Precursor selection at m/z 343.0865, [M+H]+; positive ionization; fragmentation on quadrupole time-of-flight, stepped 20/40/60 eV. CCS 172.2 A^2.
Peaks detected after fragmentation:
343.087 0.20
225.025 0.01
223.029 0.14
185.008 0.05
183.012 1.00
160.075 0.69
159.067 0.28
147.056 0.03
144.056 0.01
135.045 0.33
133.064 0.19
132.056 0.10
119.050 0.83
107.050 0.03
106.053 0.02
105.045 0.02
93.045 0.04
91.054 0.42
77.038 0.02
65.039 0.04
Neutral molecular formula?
C16H14N4O3S
Candidate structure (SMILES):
O=S(=O)(Nc1cccnc1-n1cccn1)c1ccc2c(c1)CCO2
